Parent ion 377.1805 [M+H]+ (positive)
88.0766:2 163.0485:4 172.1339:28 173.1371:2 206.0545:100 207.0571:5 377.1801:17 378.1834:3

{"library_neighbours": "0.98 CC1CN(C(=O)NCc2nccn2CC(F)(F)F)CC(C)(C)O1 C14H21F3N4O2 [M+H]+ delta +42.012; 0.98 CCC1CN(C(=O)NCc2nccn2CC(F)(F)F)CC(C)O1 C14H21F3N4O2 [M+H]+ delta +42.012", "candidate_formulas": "C16H23F3N4O3 (+2.7 ppm), C9H29ClN10S2 (+6.8 ppm), C16H29FN4OS2 (-9.2 ppm); 87 CHNOPSFCl formulas within 10 ppm", "formula": "C16H23F3N4O3", "smiles": "CC1CN(C(=O)NCc2nccn2CC(F)(F)F)CC2(CCOC2C)O1", "instrument": "Bruker timsTOF Pro 2", "collision_energy": "20 eV", "ccs": "187.5"}
